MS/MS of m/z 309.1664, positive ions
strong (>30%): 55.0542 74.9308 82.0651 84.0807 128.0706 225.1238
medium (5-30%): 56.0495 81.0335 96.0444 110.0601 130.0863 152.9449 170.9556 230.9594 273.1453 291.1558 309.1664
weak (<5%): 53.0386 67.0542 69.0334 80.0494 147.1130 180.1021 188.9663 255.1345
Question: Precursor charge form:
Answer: [M+H]+
Question: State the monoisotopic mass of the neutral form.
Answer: 308.1584
Question: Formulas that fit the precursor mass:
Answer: C13H28N2O2S2 (-0.3 ppm), C13H20N6O3 (-1.8 ppm), C12H24N2O7 (+2.5 ppm); 12 CHNOPSFCl formulas within 5 ppm
Question: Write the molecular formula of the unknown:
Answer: C12H24N2O7
Question: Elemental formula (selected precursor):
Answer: C12H25N2O7+
Question: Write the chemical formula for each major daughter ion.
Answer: 84.0807 C5H10N+; 82.0651 C5H8N+; 55.0542 C4H7+
Question: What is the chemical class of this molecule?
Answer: Amino acids, peptides, and analogues
Question: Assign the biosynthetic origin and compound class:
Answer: Carbohydrates / Aminosugars and aminoglycosides / Aminosugars
Question: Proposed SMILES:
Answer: NC(CCCCNCC(=O)C(O)C(O)C(O)CO)C(=O)O
Question: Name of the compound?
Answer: fructosyl-lysine
Question: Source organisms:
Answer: Escherichia coli
Question: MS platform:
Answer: Orbitrap ID-X, MSn scans merged into one pseudo-MS2
Question: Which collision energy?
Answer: NCE 20/30/40/60 merged
